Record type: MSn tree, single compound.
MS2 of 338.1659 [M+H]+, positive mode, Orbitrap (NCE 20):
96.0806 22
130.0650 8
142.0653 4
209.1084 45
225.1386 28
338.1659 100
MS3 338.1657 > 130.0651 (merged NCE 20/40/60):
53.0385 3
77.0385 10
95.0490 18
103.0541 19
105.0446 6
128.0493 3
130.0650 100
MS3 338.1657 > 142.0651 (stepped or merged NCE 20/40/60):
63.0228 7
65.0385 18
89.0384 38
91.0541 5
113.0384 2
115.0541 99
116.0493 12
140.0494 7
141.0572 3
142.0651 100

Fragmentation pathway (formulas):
C20H21FN3O+ -(C11H13FN2O)-> C9H8N+
C20H21FN3O+ -(C10H13FN2O)-> C10H8N+
FORMULA: C20H20FN3O
SMILES: Fc1ccc(OCC2CCN(Cc3ccnc4ccccc34)C2)nc1
NAME: 4-[(3-{[(5-fluoropyridin-2-yl)oxy]methyl}pyrrolidin-1-yl)methyl]quinoline
